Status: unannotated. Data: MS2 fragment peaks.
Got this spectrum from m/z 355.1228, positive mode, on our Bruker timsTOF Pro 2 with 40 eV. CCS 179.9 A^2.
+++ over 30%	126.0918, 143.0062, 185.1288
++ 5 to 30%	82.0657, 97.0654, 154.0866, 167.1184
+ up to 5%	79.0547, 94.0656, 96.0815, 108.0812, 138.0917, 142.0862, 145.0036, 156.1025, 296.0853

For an [M+H]+ ion, the uncharged species has mass 355.1228 - 1.0073 = 354.1155 Da.
Accurate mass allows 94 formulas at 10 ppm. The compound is C17H20ClFN2O3 (+2.5 ppm, 8 rings plus double bonds).
Observed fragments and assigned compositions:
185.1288 C9H17N2O2+, loss of C8H4ClFO
167.1184 C9H15N2O+, loss of C8H6ClFO2
154.0866 C8H12NO2+, loss of C9H9ClFNO
143.0062 C7H5ClF+, loss of C10H16N2O3
126.0918 C7H12NO+, loss of C10H9ClFNO2
97.0654 C6H9O+, loss of C11H12ClFN2O2
82.0657 C5H8N+, loss of C12H13ClFNO3
In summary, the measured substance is CNC(=O)C12CCOCC1CN(C(=O)Cc1ccc(F)cc1Cl)C2, of composition C17H20ClFN2O3.
